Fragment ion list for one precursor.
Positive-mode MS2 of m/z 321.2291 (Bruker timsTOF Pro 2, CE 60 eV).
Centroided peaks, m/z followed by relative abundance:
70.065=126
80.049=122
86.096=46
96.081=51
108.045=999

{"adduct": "[M+H]+", "formula": "C17H28N4O2", "smiles": "CCN(CC)C(=O)CN1CCC(NC(=O)c2c[nH]cc2C)CC1", "name": "N-{1-[(diethylcarbamoyl)methyl]piperidin-4-yl}-4-methyl-1H-pyrrole-3-carboxamide"}
